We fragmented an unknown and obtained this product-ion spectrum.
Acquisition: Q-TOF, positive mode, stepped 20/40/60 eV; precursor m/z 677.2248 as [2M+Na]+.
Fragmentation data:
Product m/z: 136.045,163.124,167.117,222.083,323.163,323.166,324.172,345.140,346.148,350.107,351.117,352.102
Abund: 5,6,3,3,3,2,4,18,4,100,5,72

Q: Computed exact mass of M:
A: 327.1172
Q: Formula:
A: C15H22ClN3OS
Q: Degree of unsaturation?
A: 6
Q: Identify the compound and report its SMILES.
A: O=C(NCCc1ccc(Cl)s1)N1CCC(N2CCCC2)C1
Q: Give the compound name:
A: N-[2-(5-chlorothiophen-2-yl)ethyl]-[1,3'-bipyrrolidine]-1'-carboxamide
